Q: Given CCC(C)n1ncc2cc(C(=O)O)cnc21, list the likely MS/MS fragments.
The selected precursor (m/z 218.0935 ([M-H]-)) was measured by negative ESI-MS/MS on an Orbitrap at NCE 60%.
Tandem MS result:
41.0028 52
50.0031 100
64.0062 72
76.0187 92
88.0187 61
89.0265 56
117.0327 72 C6H3N3-
121.0766 53
